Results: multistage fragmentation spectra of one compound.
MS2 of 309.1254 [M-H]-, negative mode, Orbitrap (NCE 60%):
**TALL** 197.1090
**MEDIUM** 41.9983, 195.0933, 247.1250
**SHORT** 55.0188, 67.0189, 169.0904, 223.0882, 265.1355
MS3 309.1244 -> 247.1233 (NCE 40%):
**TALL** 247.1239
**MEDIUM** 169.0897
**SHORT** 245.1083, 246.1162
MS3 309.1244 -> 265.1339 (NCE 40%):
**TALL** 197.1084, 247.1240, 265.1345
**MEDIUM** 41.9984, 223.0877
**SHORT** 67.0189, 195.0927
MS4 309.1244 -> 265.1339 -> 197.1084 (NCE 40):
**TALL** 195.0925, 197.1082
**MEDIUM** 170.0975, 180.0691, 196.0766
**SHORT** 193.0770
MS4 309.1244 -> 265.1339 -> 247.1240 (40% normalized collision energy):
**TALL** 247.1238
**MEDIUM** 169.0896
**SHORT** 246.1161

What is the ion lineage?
C18H17N2O3- -(CH2O3)-> C17H15N2-
C18H17N2O3- -(CO2)-> C17H17N2O- -(C4H4O)-> C13H13N2-
C18H17N2O3- -(CO2)-> C17H17N2O- -(H2O)-> C17H15N2-
{"formula": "C18H18N2O3", "smiles": "Cc1ccc(Cc2ccccn2)cc1NC(=O)C1(C(=O)O)CC1"}
